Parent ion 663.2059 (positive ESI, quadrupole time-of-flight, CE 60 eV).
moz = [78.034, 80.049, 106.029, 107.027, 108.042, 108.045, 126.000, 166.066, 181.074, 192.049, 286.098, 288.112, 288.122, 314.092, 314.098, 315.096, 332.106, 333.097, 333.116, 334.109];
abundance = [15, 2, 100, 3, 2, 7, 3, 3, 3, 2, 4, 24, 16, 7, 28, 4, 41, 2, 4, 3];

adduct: [2M+H]+
formula: C16H17N3O3S
smiles: Cc1nc(C2CCN(C(=O)c3cccnc3)CC2)sc1C(=O)O
